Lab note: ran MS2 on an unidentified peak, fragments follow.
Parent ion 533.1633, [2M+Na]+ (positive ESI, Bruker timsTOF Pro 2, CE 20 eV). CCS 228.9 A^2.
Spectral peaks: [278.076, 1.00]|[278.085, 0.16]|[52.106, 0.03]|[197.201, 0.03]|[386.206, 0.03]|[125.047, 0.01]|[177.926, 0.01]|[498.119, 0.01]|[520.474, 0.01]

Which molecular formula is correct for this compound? C11H9N7O. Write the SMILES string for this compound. O=C(Nc1ccc(-n2cncn2)cn1)c1cc[nH]n1.
